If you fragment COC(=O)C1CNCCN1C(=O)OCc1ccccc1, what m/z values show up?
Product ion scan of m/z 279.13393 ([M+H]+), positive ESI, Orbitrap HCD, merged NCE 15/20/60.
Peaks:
LOW ABUNDANCE (<5%): [219.11273; 143.08130; 65.03826]
LESS ABUNDANT (5-30%): [279.13393; 235.14407; 175.12287]
ABUNDANT (>30%): [91.05391]
